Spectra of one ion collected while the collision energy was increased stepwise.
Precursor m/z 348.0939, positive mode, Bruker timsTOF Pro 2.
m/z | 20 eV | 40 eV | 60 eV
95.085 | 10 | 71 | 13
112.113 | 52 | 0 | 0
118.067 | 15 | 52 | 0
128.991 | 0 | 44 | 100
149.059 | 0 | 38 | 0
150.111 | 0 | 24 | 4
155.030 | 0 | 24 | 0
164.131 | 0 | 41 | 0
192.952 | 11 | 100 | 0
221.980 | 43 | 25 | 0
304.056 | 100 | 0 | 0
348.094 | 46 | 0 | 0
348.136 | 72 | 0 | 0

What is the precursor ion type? [M+NH4]+. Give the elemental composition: C14H16ClFN2O2S. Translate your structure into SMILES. N#CC(NS(=O)(=O)c1cccc(Cl)c1F)C1CCCCC1. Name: 3-chloro-N-[cyano(cyclohexyl)methyl]-2-fluorobenzene-1-sulfonamide.
